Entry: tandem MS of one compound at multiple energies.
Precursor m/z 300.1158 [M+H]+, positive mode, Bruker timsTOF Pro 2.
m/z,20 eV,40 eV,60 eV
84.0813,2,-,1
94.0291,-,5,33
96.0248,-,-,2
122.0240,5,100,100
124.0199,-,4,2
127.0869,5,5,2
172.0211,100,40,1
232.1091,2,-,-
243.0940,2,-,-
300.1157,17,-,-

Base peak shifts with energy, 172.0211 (C7H4F2NO2+) first, then 122.0240 (C6H4NO2+) at the top of the ramp.
- Best-fit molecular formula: C13H15F2N3O3
- Deduced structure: C1CNC(=O)C1N(CC)C(=O)c1ccc(OC(F)F)nc1
